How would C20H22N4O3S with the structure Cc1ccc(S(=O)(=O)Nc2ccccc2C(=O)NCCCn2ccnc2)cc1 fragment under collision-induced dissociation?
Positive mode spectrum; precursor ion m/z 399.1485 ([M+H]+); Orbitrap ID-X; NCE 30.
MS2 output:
> 30 %: 331.1107 [C17H19N2O3S+], 176.0943 [C10H12N2O+] | 5–30 %: 399.1482 [C20H23N4O3S+], 274.0533 [C14H12NO3S+]
